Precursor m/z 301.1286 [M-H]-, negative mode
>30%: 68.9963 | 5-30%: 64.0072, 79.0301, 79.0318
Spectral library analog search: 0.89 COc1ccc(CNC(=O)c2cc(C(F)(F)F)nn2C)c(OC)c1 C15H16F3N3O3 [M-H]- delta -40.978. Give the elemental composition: C13H17F3N4O. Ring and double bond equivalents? 6. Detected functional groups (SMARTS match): amide; primary amine; pyrazole; trifluoromethyl. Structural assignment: Cn1nc(C(F)(F)F)cc1CNC(=O)C1CC(N)C2CC12. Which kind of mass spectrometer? Bruker timsTOF Pro 2. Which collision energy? 60 eV. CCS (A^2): 168.4.
